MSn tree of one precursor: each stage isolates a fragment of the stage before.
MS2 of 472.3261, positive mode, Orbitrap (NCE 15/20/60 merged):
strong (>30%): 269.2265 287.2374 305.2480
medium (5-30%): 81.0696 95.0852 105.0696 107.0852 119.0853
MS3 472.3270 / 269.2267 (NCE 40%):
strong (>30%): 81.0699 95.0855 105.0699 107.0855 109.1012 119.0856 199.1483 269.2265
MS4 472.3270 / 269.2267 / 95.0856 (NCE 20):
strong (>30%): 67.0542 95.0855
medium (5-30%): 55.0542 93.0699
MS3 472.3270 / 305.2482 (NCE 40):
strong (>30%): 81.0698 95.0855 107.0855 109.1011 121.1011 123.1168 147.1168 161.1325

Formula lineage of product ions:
C25H46NO7+, minus C5H17NO7 gives C20H29+, minus C13H18 gives C7H11+
C25H46NO7+, minus C5H13NO5 gives C20H33O2+
adduct	[M+NH4]+
formula	C25H42O7
class	Lipids and lipid-like molecules > Prenol lipids > Diterpenoids
smiles	C=C1C(OC2OCC(O)C(O)C2O)CC2C(C)(C)C(O)CCC2(C)C1CCC(C)=CCO
